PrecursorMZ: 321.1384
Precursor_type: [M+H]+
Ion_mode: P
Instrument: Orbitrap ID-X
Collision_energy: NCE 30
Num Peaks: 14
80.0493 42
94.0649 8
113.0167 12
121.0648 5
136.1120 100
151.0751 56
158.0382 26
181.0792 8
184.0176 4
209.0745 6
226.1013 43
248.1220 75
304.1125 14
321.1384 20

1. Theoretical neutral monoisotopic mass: 320.1307
2. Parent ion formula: C15H21N4O2S+
3. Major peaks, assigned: 304.1125 C15H18N3O2S+, 248.1220 C13H18N3S+, 226.1013 C10H16N3OS+, 181.0792 C9H13N2S+, 158.0382 C5H8N3OS+, 136.1120 C9H14N+, 113.0167 C4H5N2S+, 80.0493 C5H6N+
4. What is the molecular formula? C15H20N4O2S
5. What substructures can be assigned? amide, thiazole
6. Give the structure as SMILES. CC(C)CC(C(=O)Nc1nc(CC(N)=O)cs1)n1cccc1
7. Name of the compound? N-[4-(2-amino-2-oxoethyl)-1,3-thiazol-2-yl]-4-methyl-2-(1H-pyrrol-1-yl)pentanamide
